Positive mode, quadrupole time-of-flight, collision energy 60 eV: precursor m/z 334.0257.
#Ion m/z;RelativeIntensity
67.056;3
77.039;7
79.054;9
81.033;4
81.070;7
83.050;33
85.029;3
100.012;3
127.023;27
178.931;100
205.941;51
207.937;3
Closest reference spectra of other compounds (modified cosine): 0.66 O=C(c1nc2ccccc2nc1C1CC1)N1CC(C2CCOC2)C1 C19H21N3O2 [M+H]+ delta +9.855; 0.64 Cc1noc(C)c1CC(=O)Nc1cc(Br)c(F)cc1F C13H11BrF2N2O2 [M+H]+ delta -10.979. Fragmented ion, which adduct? [M+H]+. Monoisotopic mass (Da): 333.0176. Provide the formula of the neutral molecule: C13H14BrF2NO2. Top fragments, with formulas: 205.941 C6H3BrF2N+; 127.023 C6H3F2N+; 83.050 C5H7O+. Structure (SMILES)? C1(CCC(=O)Nc2cc(Br)c(F)cc2F)CCOC1.
